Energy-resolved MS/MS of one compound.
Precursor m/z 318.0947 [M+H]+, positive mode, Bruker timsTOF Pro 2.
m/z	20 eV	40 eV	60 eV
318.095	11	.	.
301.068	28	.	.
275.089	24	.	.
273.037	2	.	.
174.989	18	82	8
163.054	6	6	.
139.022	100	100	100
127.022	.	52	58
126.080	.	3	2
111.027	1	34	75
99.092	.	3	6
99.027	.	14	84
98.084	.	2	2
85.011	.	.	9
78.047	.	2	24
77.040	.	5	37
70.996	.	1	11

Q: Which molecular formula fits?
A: C12H19N3O3S2
Q: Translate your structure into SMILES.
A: Cc1cc(C)c(S(=O)(=O)N2CCCN(C(N)=O)CC2)s1
Q: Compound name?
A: 4-[(3,5-dimethylthiophen-2-yl)sulfonyl]-1,4-diazepane-1-carboxamide
